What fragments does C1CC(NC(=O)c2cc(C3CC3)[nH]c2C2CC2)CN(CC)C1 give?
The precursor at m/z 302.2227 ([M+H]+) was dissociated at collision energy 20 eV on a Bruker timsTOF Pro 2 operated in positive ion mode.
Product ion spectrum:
strong (>30%): 174.0921 [C11H12NO+] 302.2231 [C18H28N3O+]
medium (5-30%): 129.1396 [C7H17N2+] 112.1127 [C7H14N+] 146.0975 [C10H12N+]
Ion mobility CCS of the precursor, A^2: 180.4
